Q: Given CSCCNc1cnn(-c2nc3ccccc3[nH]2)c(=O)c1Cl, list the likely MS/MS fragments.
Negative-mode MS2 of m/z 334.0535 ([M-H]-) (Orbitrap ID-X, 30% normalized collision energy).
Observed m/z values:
158.035; I=999
190.017; I=408
250.073; I=97 "C13H8N5O-"
256.042; I=65
260.034; I=217 "C11H7ClN5O-"
283.053; I=177 "C13H9N5OS-"
286.050; I=125 "C13H9ClN5O-"
334.053; I=463 "C14H13ClN5OS-"
